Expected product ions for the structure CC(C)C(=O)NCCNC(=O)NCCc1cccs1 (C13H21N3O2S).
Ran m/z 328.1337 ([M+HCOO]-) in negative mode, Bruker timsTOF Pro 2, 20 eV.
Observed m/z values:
328.136 3
282.128 33 C13H20N3O2S-
172.109 100 C7H14N3O2-
155.082 3 C7H11N2O2-
129.104 46 C6H13N2O-
Collision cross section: 181.8
